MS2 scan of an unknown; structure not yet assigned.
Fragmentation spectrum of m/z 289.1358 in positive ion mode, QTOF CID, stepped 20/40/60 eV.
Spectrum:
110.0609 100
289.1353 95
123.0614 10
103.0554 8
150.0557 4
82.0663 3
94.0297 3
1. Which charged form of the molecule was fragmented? [M+H]+
2. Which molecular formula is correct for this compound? C16H17FN2O2
3. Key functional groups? amide, benzene ring, pyridine, aryl fluoride
4. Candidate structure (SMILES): n1cc(OCC(=O)NC(C)c2ccc(F)cc2)ccc1C
